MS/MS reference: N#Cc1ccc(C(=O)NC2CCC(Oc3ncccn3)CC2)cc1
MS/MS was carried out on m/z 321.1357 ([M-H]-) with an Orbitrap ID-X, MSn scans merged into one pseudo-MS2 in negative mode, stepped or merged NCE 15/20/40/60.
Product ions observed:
strong (>30%): 41.9984 95.0249
medium (5-30%): 50.0035 68.0141 102.0348
weak (<5%): 44.0140 65.0144 225.1030
